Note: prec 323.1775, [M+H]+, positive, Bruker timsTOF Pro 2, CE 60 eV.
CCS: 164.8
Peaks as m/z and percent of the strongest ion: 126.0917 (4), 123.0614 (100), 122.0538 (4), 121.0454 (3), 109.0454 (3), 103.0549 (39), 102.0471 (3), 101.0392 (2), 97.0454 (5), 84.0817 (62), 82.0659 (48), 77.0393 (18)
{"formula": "C17H23FN2O3", "smiles": "COCc1cc(CNC(=O)C2(C)CCN(C(C)=O)C2)ccc1F"}
